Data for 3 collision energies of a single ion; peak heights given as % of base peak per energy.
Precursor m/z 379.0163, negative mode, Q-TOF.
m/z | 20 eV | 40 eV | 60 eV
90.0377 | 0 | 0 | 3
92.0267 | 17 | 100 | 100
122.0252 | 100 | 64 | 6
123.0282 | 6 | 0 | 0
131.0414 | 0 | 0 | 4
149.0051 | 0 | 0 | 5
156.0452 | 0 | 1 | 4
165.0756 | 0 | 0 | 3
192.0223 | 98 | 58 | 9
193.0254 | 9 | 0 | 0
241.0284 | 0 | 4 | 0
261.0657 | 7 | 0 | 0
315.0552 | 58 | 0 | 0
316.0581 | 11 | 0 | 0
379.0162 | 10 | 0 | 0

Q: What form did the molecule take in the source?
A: [M-H]-
Q: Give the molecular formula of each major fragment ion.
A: 315.0552 C16H12ClN2O3-, 192.0223 C10H7ClNO-, 122.0252 C6H4NO2-
Q: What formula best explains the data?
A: C16H13ClN2O5S
Q: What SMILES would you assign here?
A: CN(C(=O)c1cccc([N+](=O)[O-])c1)C1CS(=O)(=O)c2ccc(Cl)cc21
Q: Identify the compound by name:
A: N-(5-chloro-1,1-dioxo-2,3-dihydro-1lambda6-benzothiophen-3-yl)-N-methyl-3-nitrobenzamide
